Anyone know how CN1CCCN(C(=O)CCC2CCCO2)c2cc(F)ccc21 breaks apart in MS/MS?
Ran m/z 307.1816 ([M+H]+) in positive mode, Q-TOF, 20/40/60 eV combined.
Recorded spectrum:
81.070:14 85.029:22 127.076:100 137.052:12 153.083:10 166.091:23 181.114:58 307.182:90
CCS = 167.9
